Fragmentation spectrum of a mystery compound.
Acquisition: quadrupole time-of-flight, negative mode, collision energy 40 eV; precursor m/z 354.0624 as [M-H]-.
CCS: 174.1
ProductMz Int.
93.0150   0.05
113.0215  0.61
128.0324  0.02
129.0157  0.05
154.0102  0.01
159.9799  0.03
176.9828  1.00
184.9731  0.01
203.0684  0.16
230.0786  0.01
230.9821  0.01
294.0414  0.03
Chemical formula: C16H15F2NO4S. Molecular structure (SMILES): N(C(Cc1ccccc1)C(=O)OC)S(=O)(=O)c1cc(F)cc(F)c1. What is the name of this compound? methyl (2S)-2-(3,5-difluorobenzenesulfonamido)-3-phenylpropanoate.
